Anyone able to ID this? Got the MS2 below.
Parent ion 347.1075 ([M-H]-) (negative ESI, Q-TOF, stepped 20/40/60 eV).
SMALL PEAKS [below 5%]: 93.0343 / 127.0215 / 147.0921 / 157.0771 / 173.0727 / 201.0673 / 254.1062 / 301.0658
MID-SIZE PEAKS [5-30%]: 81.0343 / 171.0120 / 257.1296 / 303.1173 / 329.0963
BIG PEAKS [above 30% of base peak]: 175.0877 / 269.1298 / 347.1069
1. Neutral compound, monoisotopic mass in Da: 348.1144
2. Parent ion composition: C17H19N2O4S-
3. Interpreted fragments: 303.1173 C16H19N2O2S-, 269.1298 C16H17N2O2-, 175.0877 C10H11N2O-
4. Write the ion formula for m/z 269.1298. C16H17N2O2-
5. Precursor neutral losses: CO2 (carbon dioxide) to 303.1173
6. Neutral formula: C17H20N2O4S
7. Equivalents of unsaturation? 9
8. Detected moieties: carboxylic acid, amide, lactam, thioether, benzene ring
9. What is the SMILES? O=C(CC1(C(=O)O)CCSC1)Nc1cccc(N2CCCC2=O)c1
10. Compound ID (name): 3-({[3-(2-oxopyrrolidin-1-yl)phenyl]carbamoyl}methyl)thiolane-3-carboxylic acid
